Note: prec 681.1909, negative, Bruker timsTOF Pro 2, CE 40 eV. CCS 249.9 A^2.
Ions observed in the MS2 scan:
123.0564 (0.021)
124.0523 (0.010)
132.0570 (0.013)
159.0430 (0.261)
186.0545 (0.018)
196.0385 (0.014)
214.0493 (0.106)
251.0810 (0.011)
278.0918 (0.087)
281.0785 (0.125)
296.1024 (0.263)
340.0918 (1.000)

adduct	[2M-H]-
formula	C15H14F3N3O3
fragments	340.0918 C15H13F3N3O3-; 159.0430 C8H6F3-
groups	carboxylic acid; amide; benzene ring; pyrazole; trifluoromethyl
smiles	Cn1nccc1C(=O)N(CC(=O)O)Cc1ccc(C(F)(F)F)cc1
name	2-[1-(1-methyl-1H-pyrazol-5-yl)-N-{[4-(trifluoromethyl)phenyl]methyl}formamido]acetic acid
